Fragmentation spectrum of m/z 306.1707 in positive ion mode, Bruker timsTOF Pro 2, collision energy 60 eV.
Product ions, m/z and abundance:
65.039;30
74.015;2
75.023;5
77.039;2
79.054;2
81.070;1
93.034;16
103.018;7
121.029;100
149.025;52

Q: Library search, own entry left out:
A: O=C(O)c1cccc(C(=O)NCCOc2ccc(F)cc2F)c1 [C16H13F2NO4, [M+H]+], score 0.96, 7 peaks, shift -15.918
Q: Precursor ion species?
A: [M+H]+
Q: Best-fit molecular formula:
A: C17H23NO4
Q: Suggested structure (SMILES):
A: CCCOC1CCCN(C(=O)c2cccc(C(=O)O)c2)CC1
